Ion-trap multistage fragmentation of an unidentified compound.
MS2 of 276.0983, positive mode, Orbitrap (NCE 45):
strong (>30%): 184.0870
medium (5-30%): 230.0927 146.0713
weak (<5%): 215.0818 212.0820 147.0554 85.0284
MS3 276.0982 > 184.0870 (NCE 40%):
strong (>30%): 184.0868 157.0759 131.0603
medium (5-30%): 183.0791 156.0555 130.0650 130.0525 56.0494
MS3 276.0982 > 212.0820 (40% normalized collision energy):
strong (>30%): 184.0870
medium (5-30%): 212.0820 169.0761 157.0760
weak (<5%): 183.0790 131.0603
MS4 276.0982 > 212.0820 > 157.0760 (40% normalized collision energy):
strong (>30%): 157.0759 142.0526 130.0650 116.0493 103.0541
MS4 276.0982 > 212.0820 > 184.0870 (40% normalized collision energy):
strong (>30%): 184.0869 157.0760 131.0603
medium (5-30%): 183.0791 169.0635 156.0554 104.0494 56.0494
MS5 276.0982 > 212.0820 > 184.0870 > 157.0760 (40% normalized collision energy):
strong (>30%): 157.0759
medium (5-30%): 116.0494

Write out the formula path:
C13H14N3O4+ -(C2H4O4)-> C11H10N3+
C13H14N3O4+ -(CH4O3)-> C12H10N3O+ -(C2HNO)-> C10H9N2+
C13H14N3O4+ -(CH4O3)-> C12H10N3O+ -(CO)-> C11H10N3+ -(CHN)-> C10H9N2+
- Give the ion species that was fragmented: [M+H]+
- Empirical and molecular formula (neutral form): C13H13N3O4
- What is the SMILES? OC(=O)CCC(Nc1ncnc2ccccc12)C(=O)O
